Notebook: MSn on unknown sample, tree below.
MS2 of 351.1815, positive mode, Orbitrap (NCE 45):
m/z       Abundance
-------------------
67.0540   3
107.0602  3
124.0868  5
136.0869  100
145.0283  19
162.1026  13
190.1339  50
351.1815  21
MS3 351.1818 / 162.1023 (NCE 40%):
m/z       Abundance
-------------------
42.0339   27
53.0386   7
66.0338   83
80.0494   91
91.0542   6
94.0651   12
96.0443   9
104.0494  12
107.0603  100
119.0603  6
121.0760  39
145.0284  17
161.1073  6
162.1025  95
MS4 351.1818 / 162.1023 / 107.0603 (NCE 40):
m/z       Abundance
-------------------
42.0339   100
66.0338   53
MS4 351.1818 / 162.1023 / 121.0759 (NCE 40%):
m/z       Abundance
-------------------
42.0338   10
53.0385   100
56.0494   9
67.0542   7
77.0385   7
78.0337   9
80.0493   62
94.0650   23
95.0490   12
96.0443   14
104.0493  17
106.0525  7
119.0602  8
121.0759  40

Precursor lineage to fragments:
C20H23N4O2+, minus C11H11NO2 gives C9H12N3+, minus C3H5N gives C6H7N2+
C20H23N4O2+, minus C11H11NO2 gives C9H12N3+, minus C2H3N gives C7H9N2+
Q: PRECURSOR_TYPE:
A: [M+H]+
Q: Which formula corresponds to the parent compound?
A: C20H22N4O2
Q: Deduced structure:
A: Cc1cc(N2CCC(NC(=O)c3cc4ccccc4o3)CC2)nc(C)n1
